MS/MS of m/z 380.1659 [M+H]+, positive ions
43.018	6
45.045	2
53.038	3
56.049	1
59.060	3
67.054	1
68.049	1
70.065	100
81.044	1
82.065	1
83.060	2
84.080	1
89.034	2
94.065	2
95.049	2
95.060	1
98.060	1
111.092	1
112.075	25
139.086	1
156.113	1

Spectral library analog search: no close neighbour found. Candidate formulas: C16H30NO5PS (+1.0 ppm), C14H25N3O9 (-1.2 ppm), C19H21N7S (+1.9 ppm), C15H26F5NO2S (-4.8 ppm); 42 CHNOPSFCl formulas within 5 ppm. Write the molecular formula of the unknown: C14H25N3O9. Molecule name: Kasuminl. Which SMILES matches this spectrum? CC1OC(OC2C(O)C(O)C(O)C(O)C2O)C(N)CC1N=C(N)C(=O)O. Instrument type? Orbitrap ID-X. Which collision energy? NCE 60.
